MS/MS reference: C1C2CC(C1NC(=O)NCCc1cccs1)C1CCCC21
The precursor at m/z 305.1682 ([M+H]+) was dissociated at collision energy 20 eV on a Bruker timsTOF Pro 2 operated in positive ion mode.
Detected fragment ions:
111.027 59
128.053 100
135.117 6
152.145 4
195.150 19
305.169 86
Ion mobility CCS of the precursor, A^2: 172.7
